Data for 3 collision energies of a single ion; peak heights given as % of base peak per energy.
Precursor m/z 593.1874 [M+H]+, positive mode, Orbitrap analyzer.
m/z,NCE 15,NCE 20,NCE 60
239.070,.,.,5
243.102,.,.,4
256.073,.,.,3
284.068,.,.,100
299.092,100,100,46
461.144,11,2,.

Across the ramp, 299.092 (C17H15O5+) is the base peak at the low end and 284.068 (C16H12O5+) at the high end.
Fragments: 461.144 C23H25O10+, 299.092 C17H15O5+, 284.068 C16H12O5+
Formula: C28H32O14
Smiles: COc1ccc(-c2coc3c(OC)c(OC4OC(COC5OCC(O)(CO)C5O)C(O)C(O)C4O)ccc3c2=O)cc1
